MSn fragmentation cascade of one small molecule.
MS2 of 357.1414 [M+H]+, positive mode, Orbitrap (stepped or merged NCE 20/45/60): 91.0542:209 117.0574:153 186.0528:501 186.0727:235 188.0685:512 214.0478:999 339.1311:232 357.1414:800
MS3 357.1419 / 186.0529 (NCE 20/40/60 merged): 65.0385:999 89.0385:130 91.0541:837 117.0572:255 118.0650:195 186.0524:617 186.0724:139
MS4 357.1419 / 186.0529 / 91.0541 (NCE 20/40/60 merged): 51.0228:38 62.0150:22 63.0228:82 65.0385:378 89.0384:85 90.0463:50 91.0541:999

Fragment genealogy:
C17H20F3N2O3+, minus C8H13NO3 gives C9H7F3N+, minus C2F3N gives C7H7+
1. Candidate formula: C17H19F3N2O3
2. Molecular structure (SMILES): FC(F)(F)c1cc(C(=O)N2CCCC(CC(=O)O)C2)cc(C2CC2)n1
